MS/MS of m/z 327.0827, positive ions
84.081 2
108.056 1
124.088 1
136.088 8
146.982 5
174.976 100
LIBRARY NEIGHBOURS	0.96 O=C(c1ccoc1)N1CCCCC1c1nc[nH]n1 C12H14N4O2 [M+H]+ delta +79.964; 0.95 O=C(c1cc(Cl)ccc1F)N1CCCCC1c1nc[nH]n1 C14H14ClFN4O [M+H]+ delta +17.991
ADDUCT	[M+H]+
NEUTRAL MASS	326.0746
FORMULA	C14H13ClF2N4O
FRAGMENTS	174.976 C7H2ClF2O+; 146.982 C6H2ClF2+
NAME	1-(3-chloro-2,4-difluorobenzoyl)-2-(1H-1,2,4-triazol-3-yl)piperidine
SMILES	O=C(c1ccc(F)c(Cl)c1F)N1CCCCC1c1nc[nH]n1
INSTRUMENT	Bruker timsTOF Pro 2
COLLISION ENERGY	40 eV
CCS	170.6
